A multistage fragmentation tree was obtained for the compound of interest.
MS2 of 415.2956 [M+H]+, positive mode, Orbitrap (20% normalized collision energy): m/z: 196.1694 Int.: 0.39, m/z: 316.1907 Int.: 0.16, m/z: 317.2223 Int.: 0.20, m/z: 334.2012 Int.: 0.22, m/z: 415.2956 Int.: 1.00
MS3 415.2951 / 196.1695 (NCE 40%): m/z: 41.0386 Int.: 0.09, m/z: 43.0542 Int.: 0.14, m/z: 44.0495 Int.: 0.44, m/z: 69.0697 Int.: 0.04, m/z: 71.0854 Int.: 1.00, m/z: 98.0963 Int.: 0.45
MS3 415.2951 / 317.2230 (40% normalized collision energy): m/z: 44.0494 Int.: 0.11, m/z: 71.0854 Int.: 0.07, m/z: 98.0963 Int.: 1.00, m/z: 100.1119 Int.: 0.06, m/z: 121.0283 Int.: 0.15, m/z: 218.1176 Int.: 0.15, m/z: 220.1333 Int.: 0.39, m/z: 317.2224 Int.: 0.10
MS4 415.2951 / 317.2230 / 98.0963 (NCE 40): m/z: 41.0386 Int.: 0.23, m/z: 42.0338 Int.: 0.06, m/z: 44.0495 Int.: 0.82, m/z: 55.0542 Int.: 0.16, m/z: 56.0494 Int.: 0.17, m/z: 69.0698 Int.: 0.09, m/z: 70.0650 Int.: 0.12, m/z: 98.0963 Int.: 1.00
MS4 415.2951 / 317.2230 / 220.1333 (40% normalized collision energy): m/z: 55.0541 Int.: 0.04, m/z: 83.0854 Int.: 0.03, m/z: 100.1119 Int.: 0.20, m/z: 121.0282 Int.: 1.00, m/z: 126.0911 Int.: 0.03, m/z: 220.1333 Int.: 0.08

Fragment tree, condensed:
C25H39N2O3+, minus C13H17NO2 gives C12H22NO+
C25H39N2O3+, minus C6H10O gives C19H29N2O2+, minus C13H17NO2 gives C6H12N+
C25H39N2O3+, minus C6H10O gives C19H29N2O2+, minus C6H11N gives C13H18NO2+
Formula	C25H38N2O3
Smiles	C(=O)(C(CC)CC)N1CCCC(COc2ccc(C(=O)N3CCC(C)CC3)cc2)C1
Name	2-ETHYL-1-(3-{[4-(4-METHYLPIPERIDINE-1-CARBONYL)PHENOXY]METHYL}PIPERIDIN-1-YL)BUTAN-1-ONE
